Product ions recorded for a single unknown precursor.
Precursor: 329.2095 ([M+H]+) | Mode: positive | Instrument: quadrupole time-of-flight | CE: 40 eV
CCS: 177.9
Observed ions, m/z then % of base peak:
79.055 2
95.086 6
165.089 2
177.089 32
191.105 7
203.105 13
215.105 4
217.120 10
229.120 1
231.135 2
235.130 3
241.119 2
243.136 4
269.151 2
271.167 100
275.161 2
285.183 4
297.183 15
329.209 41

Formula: C17H24N6O
Smiles: COCCn1c(-c2ccnn2C)nnc1N1CC2CC=CCC2C1
